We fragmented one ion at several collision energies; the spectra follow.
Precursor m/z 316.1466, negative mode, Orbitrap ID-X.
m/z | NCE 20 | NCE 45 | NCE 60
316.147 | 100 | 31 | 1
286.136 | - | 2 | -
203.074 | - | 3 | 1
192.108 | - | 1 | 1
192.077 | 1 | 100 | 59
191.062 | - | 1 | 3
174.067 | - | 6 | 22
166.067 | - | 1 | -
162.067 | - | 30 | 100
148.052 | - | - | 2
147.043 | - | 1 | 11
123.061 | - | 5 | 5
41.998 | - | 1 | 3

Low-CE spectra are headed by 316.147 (C17H19FN3O2-); high-CE spectra are headed by 162.067 (C8H8N3O-).
What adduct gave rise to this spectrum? [M-H]-. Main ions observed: 192.077 C9H10N3O2-; 174.067 C9H8N3O-; 162.067 C8H8N3O-; 147.043 C7H5N3O-. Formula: C17H20FN3O2. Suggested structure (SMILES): Cc1cc(C(=O)Nc2cc(C3CCOCC3)[nH]n2)cc(C)c1F.
